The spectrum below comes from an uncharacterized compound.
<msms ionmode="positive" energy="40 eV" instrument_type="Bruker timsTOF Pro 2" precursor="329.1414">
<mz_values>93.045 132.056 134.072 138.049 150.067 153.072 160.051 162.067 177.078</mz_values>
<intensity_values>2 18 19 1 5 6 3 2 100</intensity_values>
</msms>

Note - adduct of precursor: [M+H]+. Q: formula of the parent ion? C17H18FN4O2+. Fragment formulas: 153.072 C9H10FO+, 132.056 C7H6N3+. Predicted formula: C17H17FN4O2. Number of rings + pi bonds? 11. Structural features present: amide; methoxy; benzene ring; pyridine; imidazole; aryl fluoride. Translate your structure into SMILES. COc1ccc(C(C)NC(=O)c2cnc3[nH]c(C)nc3c2)cc1F.
